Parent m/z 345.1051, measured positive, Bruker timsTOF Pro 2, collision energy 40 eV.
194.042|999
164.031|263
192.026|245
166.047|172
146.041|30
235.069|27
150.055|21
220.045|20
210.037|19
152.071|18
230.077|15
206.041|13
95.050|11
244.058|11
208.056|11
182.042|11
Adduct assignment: [M+H]+
Which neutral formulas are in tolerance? C18H14F2N2O3 (+1.7 ppm), C13H15ClF2N6O (+4.2 ppm), C12H23Cl2FN4S (-7.6 ppm), C17H22Cl2O3 (+9.4 ppm), C8H18ClFN8O2S (+9.4 ppm); 92 CHNOPSFCl formulas within 10 ppm
Provide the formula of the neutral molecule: C18H14F2N2O3
Precursor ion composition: C18H15F2N2O3+
Inferred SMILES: C1(c2ccco2)CN(C(=O)c2cnc3c(F)ccc(F)c3c2)CCO1
